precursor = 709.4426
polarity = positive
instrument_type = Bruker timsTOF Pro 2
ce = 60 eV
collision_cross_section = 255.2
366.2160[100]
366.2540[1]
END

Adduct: [2M+Na]+
Formula: C20H29N3O2
Fragments: 366.2160 C20H29N3NaO2+
